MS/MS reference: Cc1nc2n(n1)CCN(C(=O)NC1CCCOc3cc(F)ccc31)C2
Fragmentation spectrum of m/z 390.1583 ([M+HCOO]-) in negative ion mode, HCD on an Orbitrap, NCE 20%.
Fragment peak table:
44.9977/156; 111.0247/34 "C6H4FO-"; 137.0827/558 "C6H9N4-"; 206.0615/95; 344.1521/1000 "C17H19FN5O2-"
